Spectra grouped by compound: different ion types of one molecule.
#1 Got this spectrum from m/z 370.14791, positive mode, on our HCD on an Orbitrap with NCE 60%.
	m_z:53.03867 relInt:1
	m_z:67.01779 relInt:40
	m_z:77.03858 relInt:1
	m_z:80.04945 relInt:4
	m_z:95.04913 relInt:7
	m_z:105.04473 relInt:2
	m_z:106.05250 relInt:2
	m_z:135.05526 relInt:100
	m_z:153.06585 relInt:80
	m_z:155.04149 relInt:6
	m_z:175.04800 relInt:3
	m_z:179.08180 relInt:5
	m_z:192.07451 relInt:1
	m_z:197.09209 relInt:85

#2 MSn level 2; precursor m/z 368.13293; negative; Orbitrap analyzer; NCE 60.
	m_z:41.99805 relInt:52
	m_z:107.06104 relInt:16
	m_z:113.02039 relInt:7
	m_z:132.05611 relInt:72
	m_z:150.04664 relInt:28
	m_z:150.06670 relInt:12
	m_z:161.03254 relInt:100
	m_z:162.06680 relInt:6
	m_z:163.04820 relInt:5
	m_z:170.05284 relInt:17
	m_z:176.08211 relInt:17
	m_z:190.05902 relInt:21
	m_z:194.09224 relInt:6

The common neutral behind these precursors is 369.1406 from 370.14791 as [M+H]+, 369.1402 from 368.13293 as [M-H]-.
{"formula": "C16H18F3N5O2", "fragments": "from the [M-H]- precursor, 190.05902 C7H7F3N3-, 161.03254 C6H4F3N2-, 150.04664 C7H5FN3-, 132.05611 C7H6N3-, 41.99805 CNO-", "smiles": "C(=O)(c1n[nH]c2c1CC(C)OC2C)N1CCc2[nH]nc(C(F)(F)F)c2C1"}
